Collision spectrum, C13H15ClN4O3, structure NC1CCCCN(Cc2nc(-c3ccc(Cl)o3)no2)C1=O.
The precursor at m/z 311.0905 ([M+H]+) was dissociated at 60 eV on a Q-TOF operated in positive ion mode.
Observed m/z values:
Medium [5-30%]: 127.006 [C5H4ClN2+], 123.092 [C7H11N2+], 94.065 [C6H8N+], 82.066 [C5H8N+], 81.057 [C5H7N+], 80.050 [C5H6N+], 79.054 [C6H7+], 77.038 [C6H5+], 70.065 [C4H8N+], 69.058 [C4H7N+], 68.049 [C4H6N+], 67.054 [C5H7+] | Tall [30-100%]: 96.081 [C6H10N+], 84.081 [C5H10N+]
CCS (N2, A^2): 176.0
